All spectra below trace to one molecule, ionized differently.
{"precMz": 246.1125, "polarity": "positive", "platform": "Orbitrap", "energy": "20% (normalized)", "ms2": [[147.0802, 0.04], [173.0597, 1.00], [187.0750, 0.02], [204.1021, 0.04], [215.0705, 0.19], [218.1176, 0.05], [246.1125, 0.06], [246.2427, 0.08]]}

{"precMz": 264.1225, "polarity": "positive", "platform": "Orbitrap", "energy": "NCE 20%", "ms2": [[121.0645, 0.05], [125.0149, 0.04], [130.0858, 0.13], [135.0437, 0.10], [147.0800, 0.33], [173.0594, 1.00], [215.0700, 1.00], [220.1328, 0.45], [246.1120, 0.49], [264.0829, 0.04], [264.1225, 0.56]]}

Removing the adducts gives 263.1158 from 246.1125 as [M+H-H2O]+, 263.1152 from 264.1225 as [M+H]+.
Which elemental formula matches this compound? C14H17NO4
Product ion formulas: from the [M+H-H2O]+ precursor, 218.1176 C13H16NO2+; 215.0705 C13H11O3+; 204.1021 C12H14NO2+; 173.0597 C11H9O2+; 147.0802 C10H11O+
Molecular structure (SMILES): COc1ccc(C2C(C(=O)O)CCC(=O)N2C)cc1
